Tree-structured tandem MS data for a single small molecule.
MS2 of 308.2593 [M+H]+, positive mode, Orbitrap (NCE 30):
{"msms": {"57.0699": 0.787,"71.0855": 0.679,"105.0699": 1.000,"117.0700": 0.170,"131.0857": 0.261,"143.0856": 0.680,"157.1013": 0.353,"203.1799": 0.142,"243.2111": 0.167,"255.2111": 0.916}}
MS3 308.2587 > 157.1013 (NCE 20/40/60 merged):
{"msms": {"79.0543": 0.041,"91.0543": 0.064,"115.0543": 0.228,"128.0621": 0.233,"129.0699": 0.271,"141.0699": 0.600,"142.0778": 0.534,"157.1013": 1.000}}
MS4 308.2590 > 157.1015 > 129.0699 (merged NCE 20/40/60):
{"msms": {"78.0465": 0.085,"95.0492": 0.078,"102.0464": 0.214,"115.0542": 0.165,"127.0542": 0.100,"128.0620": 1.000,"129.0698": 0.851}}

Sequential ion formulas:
C19H34NO2+ -(C7H21NO2)-> C12H13+ -(C2H4)-> C10H9+
FORMULA	C19H33NO2
SMILES	CCCCCCCCc1ccc(CCC(N)(CO)CO)cc1
NAME	Fingolimod
